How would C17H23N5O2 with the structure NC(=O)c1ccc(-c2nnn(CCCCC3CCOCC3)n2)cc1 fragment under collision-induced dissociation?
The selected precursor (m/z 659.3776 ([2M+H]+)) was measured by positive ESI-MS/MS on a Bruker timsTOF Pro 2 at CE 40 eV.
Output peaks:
strong (>30%): 313.1663
medium (5-30%): 145.0401 330.1925 285.1602
weak (<5%): 117.0348 89.0393
CCS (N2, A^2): 253.7
